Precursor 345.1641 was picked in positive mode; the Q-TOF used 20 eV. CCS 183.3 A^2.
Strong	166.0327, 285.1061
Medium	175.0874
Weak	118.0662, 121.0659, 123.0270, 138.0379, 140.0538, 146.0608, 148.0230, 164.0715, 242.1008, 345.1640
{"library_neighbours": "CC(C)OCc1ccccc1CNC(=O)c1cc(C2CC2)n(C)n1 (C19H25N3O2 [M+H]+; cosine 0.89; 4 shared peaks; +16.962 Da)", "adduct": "[M+H]+", "formula": "C19H24N2O2S", "name": "N-({2-[(propan-2-yloxy)methyl]phenyl}methyl)-4H,5H,6H,7H-thieno[3,2-c]pyridine-5-carboxamide", "smiles": "C(OC(C)C)c1ccccc1CNC(=O)N1CCc2sccc2C1"}
